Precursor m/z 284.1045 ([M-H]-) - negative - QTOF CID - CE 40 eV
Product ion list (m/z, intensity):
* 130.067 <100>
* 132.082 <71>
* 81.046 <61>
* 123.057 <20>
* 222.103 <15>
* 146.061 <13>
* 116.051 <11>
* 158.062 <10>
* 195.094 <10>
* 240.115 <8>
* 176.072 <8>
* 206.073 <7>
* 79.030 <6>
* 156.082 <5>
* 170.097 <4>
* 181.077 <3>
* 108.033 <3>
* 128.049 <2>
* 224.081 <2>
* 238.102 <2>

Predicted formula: C15H15N3O3
Substructure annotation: carboxylic acid; amide; benzene ring; pyrazole
Compound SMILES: Cc1c[nH]nc1C(=O)N1CC(CC(=O)O)c2ccccc21
